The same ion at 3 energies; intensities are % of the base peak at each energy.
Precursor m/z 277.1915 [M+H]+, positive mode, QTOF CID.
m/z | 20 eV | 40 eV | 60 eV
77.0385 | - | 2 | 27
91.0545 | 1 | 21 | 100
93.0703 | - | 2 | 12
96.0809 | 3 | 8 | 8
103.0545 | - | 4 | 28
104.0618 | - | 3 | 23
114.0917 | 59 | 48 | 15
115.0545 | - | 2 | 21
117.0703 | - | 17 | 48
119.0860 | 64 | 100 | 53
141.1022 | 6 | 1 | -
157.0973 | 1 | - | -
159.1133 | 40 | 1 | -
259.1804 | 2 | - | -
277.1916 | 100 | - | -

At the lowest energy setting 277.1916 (C16H25N2O2+) is the base peak; at the highest, 91.0545 (C7H7+) is.
Which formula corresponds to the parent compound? C16H24N2O2
Proposed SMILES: Cc1ccccc1C(C)NC(=O)CN1CCC(O)CC1
